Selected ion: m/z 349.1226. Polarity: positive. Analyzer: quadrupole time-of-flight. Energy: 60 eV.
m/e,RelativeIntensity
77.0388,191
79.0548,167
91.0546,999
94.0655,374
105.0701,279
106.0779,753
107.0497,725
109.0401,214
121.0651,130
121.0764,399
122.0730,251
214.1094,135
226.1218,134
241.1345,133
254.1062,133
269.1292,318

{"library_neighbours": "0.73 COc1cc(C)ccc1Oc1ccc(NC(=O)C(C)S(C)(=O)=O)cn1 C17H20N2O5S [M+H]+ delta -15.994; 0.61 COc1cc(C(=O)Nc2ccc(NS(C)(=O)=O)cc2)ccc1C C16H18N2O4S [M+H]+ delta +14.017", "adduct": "[M+H]+", "formula": "C17H20N2O4S", "precursor_ion": "C17H21N2O4S+", "fragments": "269.1292 C16H17N2O2+, 122.0730 C8H10O+, 121.0764 C7H9N2+, 109.0401 C5H5N2O+, 107.0497 C7H7O+, 106.0779 C8H10+, 105.0701 C8H9+, 91.0546 C7H7+", "smiles": "c1cc(Oc2ccc(C)c(C)c2)ncc1NC(=O)C(C)S(C)(=O)=O"}
